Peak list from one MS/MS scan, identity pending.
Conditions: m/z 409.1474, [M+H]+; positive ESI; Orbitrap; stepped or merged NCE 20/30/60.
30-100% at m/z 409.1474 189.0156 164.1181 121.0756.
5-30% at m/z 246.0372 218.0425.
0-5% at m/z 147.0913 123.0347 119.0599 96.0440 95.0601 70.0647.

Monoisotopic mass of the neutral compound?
408.1409
Can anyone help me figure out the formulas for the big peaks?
189.0156 C8H4F3O2+, 164.1181 C9H14N3+, 121.0756 C7H9N2+
What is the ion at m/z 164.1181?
C9H14N3+
Interpret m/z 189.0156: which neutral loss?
C11H16N4O
From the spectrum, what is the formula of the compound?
C19H19F3N4O3
Structure, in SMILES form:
N1(c2ccccn2)CCN(C(=O)CNC(=O)c2ccc(OC(F)(F)F)cc2)CC1
Can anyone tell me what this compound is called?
N-{2-OXO-2-[4-(PYRIDIN-2-YL)PIPERAZIN-1-YL]ETHYL}-4-(TRIFLUOROMETHOXY)BENZAMIDE
